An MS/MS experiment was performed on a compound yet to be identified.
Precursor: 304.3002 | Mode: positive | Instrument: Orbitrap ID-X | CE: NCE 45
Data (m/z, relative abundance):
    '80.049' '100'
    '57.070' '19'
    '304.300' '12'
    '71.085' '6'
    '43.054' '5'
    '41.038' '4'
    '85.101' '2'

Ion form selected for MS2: [M]+. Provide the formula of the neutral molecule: C21H38N+. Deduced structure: C(CCCCCCCCCC)CCCCC[n+]1ccccc1. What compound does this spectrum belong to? Cetylpyridinium.
